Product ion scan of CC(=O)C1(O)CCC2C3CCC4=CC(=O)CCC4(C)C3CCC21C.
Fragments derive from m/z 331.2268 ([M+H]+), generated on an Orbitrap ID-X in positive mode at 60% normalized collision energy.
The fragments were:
>30%: 97.0646 [C6H9O+]	109.0646 [C7H9O+]
5-30%: 43.0178 [C2H3O+]	81.0699 [C6H9+]
